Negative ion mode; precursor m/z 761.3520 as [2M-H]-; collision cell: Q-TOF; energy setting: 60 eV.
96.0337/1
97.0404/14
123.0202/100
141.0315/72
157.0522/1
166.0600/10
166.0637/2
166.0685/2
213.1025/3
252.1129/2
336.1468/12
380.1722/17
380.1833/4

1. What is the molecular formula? C20H23N5O3
2. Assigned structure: Cc1n[nH]c(C(=O)N2CCOCC2c2c(C)nn(-c3ccccc3)c2C)c1O
